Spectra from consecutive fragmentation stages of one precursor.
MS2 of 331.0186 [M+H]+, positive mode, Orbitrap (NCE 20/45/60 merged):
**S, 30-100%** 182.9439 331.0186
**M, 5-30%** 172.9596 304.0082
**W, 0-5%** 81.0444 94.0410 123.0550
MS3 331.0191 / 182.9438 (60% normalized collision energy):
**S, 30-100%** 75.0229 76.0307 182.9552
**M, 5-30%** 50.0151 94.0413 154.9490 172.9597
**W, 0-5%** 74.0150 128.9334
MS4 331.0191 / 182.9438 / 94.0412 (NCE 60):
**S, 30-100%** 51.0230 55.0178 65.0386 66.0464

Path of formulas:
C14H12BrN4O+, minus C7H8N4 gives C7H4BrO+
Question: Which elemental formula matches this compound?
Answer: C14H11BrN4O
Question: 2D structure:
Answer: Cc1cc2ncc(NC(=O)c3cccc(Br)c3)cn2n1
